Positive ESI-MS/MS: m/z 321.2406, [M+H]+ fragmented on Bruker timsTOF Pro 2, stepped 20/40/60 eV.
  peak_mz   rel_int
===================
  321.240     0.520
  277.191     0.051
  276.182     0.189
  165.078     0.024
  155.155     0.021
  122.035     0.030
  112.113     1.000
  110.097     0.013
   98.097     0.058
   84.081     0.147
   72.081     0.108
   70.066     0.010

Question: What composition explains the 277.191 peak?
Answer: C14H23N5O+
Question: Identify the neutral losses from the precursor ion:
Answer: C2H7N (dimethylamine or ethylamine) to 276.182
Question: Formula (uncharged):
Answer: C16H28N6O
Question: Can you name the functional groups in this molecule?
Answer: amide; tertiary amine; aniline nitrogen; pyrrolidine; pyrimidine
Question: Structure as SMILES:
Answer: CCN1CCCC1CN(CCN(C)C)C(=O)c1cncnc1N
Question: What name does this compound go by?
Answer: 4-amino-N-[2-(dimethylamino)ethyl]-N-[(1-ethylpyrrolidin-2-yl)methyl]pyrimidine-5-carboxamide
